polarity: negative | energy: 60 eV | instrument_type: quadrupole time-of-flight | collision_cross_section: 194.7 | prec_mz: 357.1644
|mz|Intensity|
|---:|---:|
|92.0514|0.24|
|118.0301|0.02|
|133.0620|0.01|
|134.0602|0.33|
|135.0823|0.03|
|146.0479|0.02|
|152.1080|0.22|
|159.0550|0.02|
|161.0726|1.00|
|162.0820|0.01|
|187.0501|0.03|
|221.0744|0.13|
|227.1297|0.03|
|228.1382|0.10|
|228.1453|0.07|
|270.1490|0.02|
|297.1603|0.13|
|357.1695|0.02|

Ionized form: [M-H]-
Composition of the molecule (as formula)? C20H26N2O2S
Q: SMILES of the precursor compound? C1CC2CC1CC2CC(=O)Nc1cccc(C(=O)N2CCSCC2)c1
